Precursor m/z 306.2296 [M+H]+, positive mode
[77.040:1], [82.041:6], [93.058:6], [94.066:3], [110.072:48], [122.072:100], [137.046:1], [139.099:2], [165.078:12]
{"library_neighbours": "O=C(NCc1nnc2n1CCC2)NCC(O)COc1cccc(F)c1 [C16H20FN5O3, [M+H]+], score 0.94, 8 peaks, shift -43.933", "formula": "C16H27N5O", "smiles": "CC(C)CC1(CNC(=O)NCc2nnc3n2CCC3)CCC1", "name": "3-{[1-(2-methylpropyl)cyclobutyl]methyl}-1-({5H,6H,7H-pyrrolo[2,1-c][1,2,4]triazol-3-yl}methyl)urea", "instrument": "Bruker timsTOF Pro 2", "collision_energy": "60 eV", "ccs": "183.3"}
